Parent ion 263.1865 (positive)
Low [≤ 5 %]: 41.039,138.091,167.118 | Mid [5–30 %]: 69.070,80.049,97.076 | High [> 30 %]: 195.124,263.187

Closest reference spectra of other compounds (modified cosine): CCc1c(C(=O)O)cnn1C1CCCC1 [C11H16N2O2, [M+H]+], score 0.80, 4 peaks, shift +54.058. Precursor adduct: [M+H]+. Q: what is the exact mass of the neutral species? 262.1794. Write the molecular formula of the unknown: C14H22N4O. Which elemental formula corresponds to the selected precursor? C14H23N4O+. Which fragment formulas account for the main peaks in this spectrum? 195.124 C9H15N4O+; 80.049 C5H6N+; 69.070 C5H9+. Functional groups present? amide. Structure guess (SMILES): CC1CC(n2nnc3c2CN(C(=O)C(C)C)CC3)C1. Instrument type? Orbitrap ID-X. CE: NCE 20%.
